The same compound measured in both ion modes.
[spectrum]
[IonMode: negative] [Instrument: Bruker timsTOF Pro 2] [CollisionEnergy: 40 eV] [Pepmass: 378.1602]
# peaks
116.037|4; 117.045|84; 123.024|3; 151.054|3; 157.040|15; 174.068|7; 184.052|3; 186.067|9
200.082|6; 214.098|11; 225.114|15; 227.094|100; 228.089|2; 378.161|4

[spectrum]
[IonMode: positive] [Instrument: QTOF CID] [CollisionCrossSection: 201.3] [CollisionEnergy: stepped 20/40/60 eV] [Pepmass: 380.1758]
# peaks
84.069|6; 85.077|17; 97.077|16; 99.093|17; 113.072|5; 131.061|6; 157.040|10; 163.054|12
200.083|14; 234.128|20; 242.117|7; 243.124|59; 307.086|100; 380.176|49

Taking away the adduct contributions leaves 379.1675 from 378.1602 as [M-H]-; 379.1685 from 380.1758 as [M+H]+.
Q: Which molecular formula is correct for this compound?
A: C17H25N5O3S
Q: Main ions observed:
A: from the [M+H]+ precursor, 307.086 C13H15N4O3S+, 243.124 C13H15N4O+, 99.093 C5H11N2+, 97.077 C5H9N2+, 85.077 C4H9N2+
Q: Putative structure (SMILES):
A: CCN(CC)S(=O)(=O)N1CCN(CC(=O)Nc2ccc(C#N)cc2)CC1
